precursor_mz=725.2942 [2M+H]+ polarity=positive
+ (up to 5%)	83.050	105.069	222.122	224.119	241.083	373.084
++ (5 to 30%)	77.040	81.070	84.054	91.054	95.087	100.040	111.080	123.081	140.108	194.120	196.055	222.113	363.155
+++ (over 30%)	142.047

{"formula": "C19H20F2N2O3", "groups": "amide, lactam, benzene ring, aryl fluoride, alkyne", "smiles": "C#CC(NC(=O)C1CC(=O)N(c2ccc(F)c(F)c2)C1)C1CCOCC1", "instrument": "Bruker timsTOF Pro 2", "collision_energy": "60 eV", "ccs": "262.9"}
